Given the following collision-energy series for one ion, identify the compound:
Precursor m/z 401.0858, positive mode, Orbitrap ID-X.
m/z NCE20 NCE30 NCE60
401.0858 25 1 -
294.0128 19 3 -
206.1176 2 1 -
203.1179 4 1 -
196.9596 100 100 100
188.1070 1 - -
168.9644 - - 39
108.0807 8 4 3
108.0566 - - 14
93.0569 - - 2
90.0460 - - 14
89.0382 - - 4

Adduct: [M+H]+
Formula: C20H21BrN2O2
Smiles: CN(C(=O)C1CCN(C(=O)c2cc(C)ccc2Br)C1)c1ccccc1
